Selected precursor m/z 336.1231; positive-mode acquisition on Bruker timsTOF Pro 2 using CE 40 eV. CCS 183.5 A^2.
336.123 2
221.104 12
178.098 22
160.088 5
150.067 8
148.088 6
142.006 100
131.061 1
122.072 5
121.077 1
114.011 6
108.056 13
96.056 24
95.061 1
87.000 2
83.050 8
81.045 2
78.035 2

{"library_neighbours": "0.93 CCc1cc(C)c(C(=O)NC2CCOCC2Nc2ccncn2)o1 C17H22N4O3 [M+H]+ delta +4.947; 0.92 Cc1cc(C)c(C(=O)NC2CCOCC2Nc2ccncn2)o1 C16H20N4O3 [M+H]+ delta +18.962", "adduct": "[M+H]+", "candidate_formulas": "C15H18ClN5O2 (+2.7 ppm), C10H18ClF4N5O (+6.6 ppm), C16H13N7O2 (+8.2 ppm); 68 CHNOPSFCl formulas within 10 ppm", "formula": "C15H18ClN5O2", "precursor_ion": "C15H19ClN5O2+", "smiles": "Cn1cc(Cl)cc1C(=O)NC1CCOCC1Nc1ccncn1"}
